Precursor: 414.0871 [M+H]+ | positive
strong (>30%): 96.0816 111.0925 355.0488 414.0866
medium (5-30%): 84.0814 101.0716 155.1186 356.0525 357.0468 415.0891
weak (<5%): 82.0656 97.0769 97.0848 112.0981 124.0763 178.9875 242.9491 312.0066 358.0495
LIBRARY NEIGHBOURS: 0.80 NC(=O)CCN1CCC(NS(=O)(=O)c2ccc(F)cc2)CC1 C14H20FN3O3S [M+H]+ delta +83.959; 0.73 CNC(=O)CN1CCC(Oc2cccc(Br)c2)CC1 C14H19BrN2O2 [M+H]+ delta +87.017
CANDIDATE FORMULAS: C15H19ClF3N3O3S (+2.5 ppm), C19H16FN5OS2 (+4.3 ppm), C26H11F4N (-7.1 ppm), C15H25Cl2N3O2S2 (+8.0 ppm), C12H20FN5O6S2 (-9.9 ppm); 229 CHNOPSFCl formulas within 10 ppm
FORMULA: C15H19ClF3N3O3S
FRAGMENTS: 355.0488 C13H15ClF3N2O2S+; 155.1186 C8H15N2O+; 111.0925 C6H11N2+; 96.0816 C6H10N+; 84.0814 C5H10N+
RDBE: 6
GROUPS: amide; tertiary amine; sulfonamide; benzene ring; piperidine; trifluoromethyl; aryl chloride
SMILES: CNC(=O)CN1CCC(NS(=O)(=O)c2ccc(Cl)cc2C(F)(F)F)CC1
NAME: 2-{4-[4-chloro-2-(trifluoromethyl)benzenesulfonamido]piperidin-1-yl}-N-methylacetamide
INSTRUMENT: Bruker timsTOF Pro 2
COLLISION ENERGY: stepped 20/40/60 eV
CCS: 193.4
